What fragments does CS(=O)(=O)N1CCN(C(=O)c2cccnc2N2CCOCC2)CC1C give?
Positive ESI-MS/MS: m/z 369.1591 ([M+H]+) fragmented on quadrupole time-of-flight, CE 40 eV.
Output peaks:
92.0502   34, 133.0769   99, 145.0769   360, 147.0559   37, 161.0717   999, 163.0855   64, 173.0712   52, 191.0820   499
CCS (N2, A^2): 172.9
